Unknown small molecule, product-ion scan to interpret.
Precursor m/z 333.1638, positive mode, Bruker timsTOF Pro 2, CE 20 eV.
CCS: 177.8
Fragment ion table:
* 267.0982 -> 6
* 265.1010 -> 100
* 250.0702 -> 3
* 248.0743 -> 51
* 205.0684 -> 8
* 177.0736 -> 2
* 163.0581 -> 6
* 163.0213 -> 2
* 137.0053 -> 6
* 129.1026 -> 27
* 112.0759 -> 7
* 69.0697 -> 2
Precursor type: [M+H]+
Monoisotopic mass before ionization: 332.1558
Main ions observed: 267.0982 C16H15N2S+, 265.1010 C13H17N2O2S+, 248.0743 C13H14NO2S+, 205.0684 C12H13OS+, 163.0581 C10H11S+, 137.0053 C7H5OS+, 129.1026 C6H13N2O+, 112.0759 C6H10NO+
What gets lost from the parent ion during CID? C5H8 (isoprene (C5H8)) to 265.1010
From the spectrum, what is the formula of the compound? C18H24N2O2S
What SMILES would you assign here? CC(C)=CCSc1ccccc1C(=O)N1CCCC(C(N)=O)C1
Annotated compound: 1-{2-[(3-methylbut-2-en-1-yl)sulfanyl]benzoyl}piperidine-3-carboxamide
